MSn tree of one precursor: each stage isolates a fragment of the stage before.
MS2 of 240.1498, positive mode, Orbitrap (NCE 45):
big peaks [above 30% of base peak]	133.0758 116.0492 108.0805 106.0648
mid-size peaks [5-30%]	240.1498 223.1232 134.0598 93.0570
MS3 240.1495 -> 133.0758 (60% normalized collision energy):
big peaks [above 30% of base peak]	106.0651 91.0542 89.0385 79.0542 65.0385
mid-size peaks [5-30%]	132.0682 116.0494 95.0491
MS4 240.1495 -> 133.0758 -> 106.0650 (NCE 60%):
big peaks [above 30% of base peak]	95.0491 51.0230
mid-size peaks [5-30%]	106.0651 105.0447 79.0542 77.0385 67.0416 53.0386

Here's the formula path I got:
C15H18N3+ -(C7H9N)-> C8H9N2+ -(CHN)-> C7H8N+
ADDUCT	[M+H]+
FORMULA	C15H17N3
NAME	1,3-Di-o-tolylguanidine
SMILES	c1(C)ccccc1N=C(N)Nc1ccccc1C
